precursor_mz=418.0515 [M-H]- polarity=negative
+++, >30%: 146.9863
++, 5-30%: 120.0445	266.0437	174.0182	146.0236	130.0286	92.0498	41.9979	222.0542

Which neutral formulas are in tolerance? C18H11F6NO4 (-1.1 ppm), C11H11F2N9O5S (+3.8 ppm), C16H14ClN7O3S (+4.9 ppm); 133 CHNOPSFCl formulas within 5 ppm
What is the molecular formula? C18H11F6NO4
Which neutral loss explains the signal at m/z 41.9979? C17H10F6O3
Any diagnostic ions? 41.9979 = cyanate
Which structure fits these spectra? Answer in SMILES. O=C(Nc1ccc2c(c1)COC2=O)c1ccc(OC(F)(F)C(F)C(F)(F)F)cc1
Which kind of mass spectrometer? Orbitrap ID-X
Which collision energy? NCE 60%
